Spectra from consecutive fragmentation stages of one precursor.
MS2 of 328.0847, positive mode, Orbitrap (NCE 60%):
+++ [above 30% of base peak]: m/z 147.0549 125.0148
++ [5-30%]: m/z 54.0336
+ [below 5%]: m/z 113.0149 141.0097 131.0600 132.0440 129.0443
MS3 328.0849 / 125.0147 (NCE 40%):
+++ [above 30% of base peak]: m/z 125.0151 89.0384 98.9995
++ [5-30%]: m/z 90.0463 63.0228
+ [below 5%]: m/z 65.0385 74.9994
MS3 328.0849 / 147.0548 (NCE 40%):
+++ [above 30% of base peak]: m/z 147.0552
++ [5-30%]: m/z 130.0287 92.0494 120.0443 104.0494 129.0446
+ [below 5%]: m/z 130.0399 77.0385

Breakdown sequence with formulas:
C17H15ClN3O2+, minus C10H9N3O2 gives C7H6Cl+
C17H15ClN3O2+, minus C9H8ClNO gives C8H7N2O+
Q: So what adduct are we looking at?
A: [M+H]+
Q: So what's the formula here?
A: C17H14ClN3O2
Q: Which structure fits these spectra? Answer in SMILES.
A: C(NC(=O)Cn1cnc2ccccc2c1=O)c1ccc(Cl)cc1
